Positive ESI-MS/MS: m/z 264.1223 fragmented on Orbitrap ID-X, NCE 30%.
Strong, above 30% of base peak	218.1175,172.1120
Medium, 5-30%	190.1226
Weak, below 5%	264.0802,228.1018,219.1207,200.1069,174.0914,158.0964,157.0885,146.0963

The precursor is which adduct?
[M+H]+
What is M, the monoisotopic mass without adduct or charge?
263.1158
Dominant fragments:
218.1175 C13H16NO2+, 200.1069 C13H14NO+, 190.1226 C12H16NO+, 172.1120 C12H14N+
What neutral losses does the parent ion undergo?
CH2O2 (formic acid (or H2O + CO)) to 218.1175
Which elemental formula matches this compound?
C14H17NO4
IHD?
7
SMILES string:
c12ccccc1N(CC(C)(O)C(=O)O)C(=O)C2(C)C
